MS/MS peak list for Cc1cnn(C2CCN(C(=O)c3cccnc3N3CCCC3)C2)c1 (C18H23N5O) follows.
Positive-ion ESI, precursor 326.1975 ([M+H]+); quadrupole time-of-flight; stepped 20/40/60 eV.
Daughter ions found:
128.0502 2 C9H6N+
130.0658 9 C9H8N+
131.0634 2
147.0561 3 C8H7N2O+
156.0689 13 C10H8N2+
157.0767 39 C10H9N2+
175.0877 100 C10H11N2O+
326.1980 20 C18H24N5O+
CCS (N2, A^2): 178.0
